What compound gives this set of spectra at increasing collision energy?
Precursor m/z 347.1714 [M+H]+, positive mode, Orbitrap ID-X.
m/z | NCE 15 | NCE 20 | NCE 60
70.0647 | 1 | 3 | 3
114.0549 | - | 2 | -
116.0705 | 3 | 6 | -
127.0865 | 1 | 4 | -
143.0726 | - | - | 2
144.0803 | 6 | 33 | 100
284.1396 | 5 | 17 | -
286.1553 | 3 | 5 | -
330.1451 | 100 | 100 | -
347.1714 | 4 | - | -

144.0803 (C10H10N+) becomes the base peak at high energy, while 330.1451 (C17H20N3O4+) holds that role at low energy.
FORMULA	C17H22N4O4
CLASS	Carboxylic acids and derivatives / Amino acids, peptides, and analogues
SMILES	c1ccc2c(ccn2CC(=O)NC(CCCNC(N)=O)C(=O)O)c1C
